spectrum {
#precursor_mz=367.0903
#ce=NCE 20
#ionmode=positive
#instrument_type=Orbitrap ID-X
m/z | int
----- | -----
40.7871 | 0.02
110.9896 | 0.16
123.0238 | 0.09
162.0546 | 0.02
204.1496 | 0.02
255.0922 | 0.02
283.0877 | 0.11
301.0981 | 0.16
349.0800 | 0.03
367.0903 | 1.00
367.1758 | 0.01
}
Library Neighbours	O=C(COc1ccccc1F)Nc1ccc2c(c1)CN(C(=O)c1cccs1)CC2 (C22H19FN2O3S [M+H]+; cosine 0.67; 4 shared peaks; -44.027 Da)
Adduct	[M+H]+
Formula	C20H15FN2O2S
Fragments	283.0877 C16H12FN2O2+, 123.0238 C7H4FO+, 110.9896 C5H3OS+
Smiles	Fc1ccc(C(=O)Nc2ccc3c(c2)N(C(=O)c2cccs2)CC3)cc1
